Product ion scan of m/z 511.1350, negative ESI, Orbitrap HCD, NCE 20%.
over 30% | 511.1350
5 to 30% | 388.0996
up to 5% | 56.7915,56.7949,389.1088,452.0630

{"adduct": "[M-H]-", "formula": "C24H22F2N6O3S", "smiles": "c1cc(F)c(C(=O)c2c[nH]c3ncc(-c4cnc(C5CC5)nc4)cc23)c(F)c1NS(=O)(=O)N(C)CC"}
